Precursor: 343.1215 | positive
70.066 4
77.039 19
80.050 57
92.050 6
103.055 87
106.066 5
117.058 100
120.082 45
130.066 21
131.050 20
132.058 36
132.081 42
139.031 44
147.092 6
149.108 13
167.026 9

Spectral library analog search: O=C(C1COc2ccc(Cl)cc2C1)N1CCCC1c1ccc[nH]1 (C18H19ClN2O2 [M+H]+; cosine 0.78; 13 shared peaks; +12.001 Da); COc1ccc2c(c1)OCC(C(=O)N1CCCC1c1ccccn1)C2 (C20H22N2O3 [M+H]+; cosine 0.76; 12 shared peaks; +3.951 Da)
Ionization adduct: [M+H]+
Suggest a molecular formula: C19H19ClN2O2
Structure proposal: O=C(C1COc2ccc(Cl)cc2C1)N1CCCC1c1ccccn1
MS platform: Bruker timsTOF Pro 2
Energy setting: 60 eV
CCS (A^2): 176.4
